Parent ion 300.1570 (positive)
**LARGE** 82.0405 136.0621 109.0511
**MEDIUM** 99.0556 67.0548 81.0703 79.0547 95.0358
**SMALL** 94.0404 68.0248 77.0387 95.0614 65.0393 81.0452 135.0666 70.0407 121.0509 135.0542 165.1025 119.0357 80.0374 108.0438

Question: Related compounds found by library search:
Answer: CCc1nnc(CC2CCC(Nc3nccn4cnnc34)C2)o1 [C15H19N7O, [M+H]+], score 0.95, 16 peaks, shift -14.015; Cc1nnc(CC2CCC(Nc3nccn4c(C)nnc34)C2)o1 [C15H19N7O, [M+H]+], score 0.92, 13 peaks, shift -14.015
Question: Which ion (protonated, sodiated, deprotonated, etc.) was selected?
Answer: [M+H]+
Question: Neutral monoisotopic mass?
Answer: 299.1495
Question: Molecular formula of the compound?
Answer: C14H17N7O
Question: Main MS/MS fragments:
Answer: 136.0621 C5H6N5+; 99.0556 C4H7N2O+; 67.0548 C5H7+
Question: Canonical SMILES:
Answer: Cc1nnc(CC2CCC(Nc3nccn4cnnc34)C2)o1
Question: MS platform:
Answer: Bruker timsTOF Pro 2
Question: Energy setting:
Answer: 60 eV
Question: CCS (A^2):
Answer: 166.4
